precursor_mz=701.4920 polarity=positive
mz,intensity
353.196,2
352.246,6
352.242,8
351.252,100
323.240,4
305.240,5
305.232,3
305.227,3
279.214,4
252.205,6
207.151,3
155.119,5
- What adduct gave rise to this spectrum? [2M+H]+
- Monoisotopic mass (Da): 350.2430
- Write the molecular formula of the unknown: C17H30N6O2
- Main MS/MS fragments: 351.252 C17H31N6O2+; 207.151 C12H19N2O+; 155.119 C8H15N2O+
- Please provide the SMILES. CN1CCN(C(=O)CCNC2CCCCC2n2cc(CO)nn2)CC1
- Instrument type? Bruker timsTOF Pro 2
- Which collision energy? 40 eV
